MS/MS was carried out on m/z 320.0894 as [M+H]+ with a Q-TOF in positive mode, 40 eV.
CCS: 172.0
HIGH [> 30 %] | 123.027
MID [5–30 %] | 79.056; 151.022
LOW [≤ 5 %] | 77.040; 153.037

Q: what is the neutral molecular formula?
C15H17N3OS2
What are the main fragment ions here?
151.022 C8H7OS+, 123.027 C7H7S+
Output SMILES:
O=C(c1sccc1C1CC1)N1CCN(c2nccs2)CC1
Putative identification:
1-(3-cyclopropylthiophene-2-carbonyl)-4-(1,3-thiazol-2-yl)piperazine
